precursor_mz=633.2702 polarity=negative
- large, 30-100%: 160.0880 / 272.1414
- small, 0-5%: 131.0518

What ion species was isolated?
[2M-H]-
Formula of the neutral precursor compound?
C16H19N3O4
Interpreted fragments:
272.1414 C15H18N3O2-; 160.0880 C9H10N3-
Tentative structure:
C1CC(C(=O)O)(C(=O)Nc2ccc3cnn(CC)c3c2)CCO1
Instrument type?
Bruker timsTOF Pro 2
Which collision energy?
40 eV
Collision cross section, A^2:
243.5
